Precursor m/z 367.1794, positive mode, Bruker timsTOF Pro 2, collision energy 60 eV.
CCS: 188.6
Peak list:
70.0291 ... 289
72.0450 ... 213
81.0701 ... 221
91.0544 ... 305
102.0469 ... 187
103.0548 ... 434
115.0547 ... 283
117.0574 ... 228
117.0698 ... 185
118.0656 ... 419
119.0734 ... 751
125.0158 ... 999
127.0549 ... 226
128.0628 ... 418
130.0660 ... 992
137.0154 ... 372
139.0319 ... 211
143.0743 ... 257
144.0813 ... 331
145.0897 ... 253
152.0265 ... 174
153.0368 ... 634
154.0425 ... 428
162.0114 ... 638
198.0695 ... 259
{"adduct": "[M+H]+", "neutral_mass": "366.1710", "precursor_ion": "C19H28ClN2O3+", "fragments": "162.0114 C9H5ClN+; 154.0425 C8H9ClN+; 153.0368 C8H8ClN+; 130.0660 C9H8N+; 125.0158 C7H6Cl+; 119.0734 C8H9N+; 118.0656 C8H8N+; 103.0548 C8H7+", "diagnostic_ions": "125.0158 = chlorobenzyl; 91.0544 = benzyl/tropylium", "formula": "C19H27ClN2O3", "rdbe": "7", "groups": "urea, benzene ring, morpholine, aryl chloride", "smiles": "CC1(C)CC(CNC(=O)N2CCOC(c3cccc(Cl)c3)C2)CCO1"}
